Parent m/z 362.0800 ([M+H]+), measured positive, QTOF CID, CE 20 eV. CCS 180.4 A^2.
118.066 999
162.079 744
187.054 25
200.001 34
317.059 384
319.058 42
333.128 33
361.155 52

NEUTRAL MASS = 361.0732
CANDIDATE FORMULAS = C16H15N3O5S (-1.4 ppm), C11H18F3N3O3S2 (-4.0 ppm), C21H12FNO4 (-6.4 ppm), C15H18Cl2FN3O2 (-9.1 ppm), C18H13F2NO5 (-9.6 ppm); 119 CHNOPSFCl formulas within 10 ppm
FORMULA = C16H15N3O5S
FRAGMENTS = 317.059 C15H13N2O4S+; 200.001 C7H6NO4S+; 162.079 C9H10N2O+; 118.066 C8H8N+
RDBE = 11
GROUPS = amide; aniline nitrogen; nitro; sulfonamide; benzene ring
SMILES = Cc1ccc(S(=O)(=O)N2c3ccccc3CC2C(N)=O)cc1[N+](=O)[O-]
